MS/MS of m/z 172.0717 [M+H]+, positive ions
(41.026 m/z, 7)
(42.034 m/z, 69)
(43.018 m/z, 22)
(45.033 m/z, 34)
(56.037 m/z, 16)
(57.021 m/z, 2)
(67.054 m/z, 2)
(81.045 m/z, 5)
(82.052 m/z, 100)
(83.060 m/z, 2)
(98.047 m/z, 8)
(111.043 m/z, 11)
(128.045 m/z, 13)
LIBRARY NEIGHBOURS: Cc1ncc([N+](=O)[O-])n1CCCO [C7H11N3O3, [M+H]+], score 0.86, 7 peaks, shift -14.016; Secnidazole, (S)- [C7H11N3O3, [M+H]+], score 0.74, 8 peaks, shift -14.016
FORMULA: C6H9N3O3
CLASS: Imidazoles
GROUPS: alcohol, nitro, imidazole
NAME: metronidazole
SMILES: Cc1ncc([N+](=O)[O-])n1CCO
INSTRUMENT: Orbitrap ID-X
COLLISION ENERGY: 60% (normalized)
